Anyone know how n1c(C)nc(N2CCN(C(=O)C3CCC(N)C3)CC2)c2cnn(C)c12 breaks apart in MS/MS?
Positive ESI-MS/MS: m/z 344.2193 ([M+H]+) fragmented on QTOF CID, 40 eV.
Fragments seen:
67.0546 ... 0.134 = C5H7+, 69.0704 ... 0.116 = C5H9+, 70.0655 ... 0.052 = C4H8N+, 84.0809 ... 0.110 = C5H10N+, 112.0761 ... 0.447 = C6H10NO+
138.0911 ... 0.049 = C8H12NO+, 147.0665 ... 0.039 = C7H7N4+, 164.0937 ... 0.146 = C7H10N5+, 190.1092 ... 1.000 = C9H12N5+, 216.1243 ... 0.249 = C11H14N5+
233.1514 ... 0.892 = C11H17N6+, 327.1937 ... 0.046 = C17H23N6O+
Ion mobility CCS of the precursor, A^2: 184.2
